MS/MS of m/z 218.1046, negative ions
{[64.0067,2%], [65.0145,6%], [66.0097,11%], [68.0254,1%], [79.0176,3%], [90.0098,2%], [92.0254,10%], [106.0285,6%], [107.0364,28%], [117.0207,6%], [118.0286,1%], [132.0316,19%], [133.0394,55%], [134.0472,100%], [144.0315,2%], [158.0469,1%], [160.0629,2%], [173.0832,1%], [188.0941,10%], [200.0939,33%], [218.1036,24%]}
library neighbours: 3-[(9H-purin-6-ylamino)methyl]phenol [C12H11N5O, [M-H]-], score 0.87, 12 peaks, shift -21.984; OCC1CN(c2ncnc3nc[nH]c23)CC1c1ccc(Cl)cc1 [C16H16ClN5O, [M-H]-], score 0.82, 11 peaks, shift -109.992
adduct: [M-H]-
candidate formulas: C10H13N5O (-0.6 ppm), C10H21NS2 (+1.5 ppm)
formula: C10H13N5O
fragments: 200.0939 C10H10N5-; 134.0472 C5H4N5-; 133.0394 C5H3N5-
neutral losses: H2O (water) to 200.0939
diagnostic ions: 134.0472 = deprotonated adenine
class: Organoheterocyclic compounds / Imidazopyrimidines
np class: Alkaloids; Pseudoalkaloids
smiles: CC(=CCNc1ncnc2nc[nH]c12)CO
name: trans-Zeatin
instrument: Orbitrap ID-X, MSn scans merged into one pseudo-MS2
collision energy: merged NCE 20/40/45/60
